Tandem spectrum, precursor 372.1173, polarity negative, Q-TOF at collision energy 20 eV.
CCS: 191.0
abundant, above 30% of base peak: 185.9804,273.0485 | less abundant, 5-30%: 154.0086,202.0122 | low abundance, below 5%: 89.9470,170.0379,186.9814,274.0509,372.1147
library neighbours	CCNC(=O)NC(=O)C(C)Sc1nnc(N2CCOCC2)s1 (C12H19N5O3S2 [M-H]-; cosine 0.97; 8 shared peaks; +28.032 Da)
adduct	[M-H]-
neutral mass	373.1242
formula	C14H23N5O3S2
rdbe	6
smiles	CC(Sc1nnc(N2CCOCC2)s1)C(=O)NC(=O)NC(C)(C)C
